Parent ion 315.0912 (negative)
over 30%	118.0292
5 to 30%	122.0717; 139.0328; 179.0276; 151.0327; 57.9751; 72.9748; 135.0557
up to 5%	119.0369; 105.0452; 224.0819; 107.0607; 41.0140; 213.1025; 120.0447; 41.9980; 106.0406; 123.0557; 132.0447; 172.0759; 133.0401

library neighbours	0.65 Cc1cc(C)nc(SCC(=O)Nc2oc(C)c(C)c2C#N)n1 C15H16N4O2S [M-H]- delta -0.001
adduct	[M-H]-
neutral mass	316.0994
formula	C15H16N4O2S
rdbe	10
smiles	Oc1cccc(C=NNC(=O)CSc2nc(C)cc(C)n2)c1
instrument	Orbitrap ID-X
collision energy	NCE 60
